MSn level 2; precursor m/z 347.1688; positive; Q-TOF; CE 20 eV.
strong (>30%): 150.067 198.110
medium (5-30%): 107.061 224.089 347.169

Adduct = [M+H]+
Formula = C18H20F2N4O
Smiles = O=C(NCCc1cnccn1)N1CCCC(c2ccc(F)c(F)c2)C1
Name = 3-(3,4-difluorophenyl)-N-[2-(pyrazin-2-yl)ethyl]piperidine-1-carboxamide
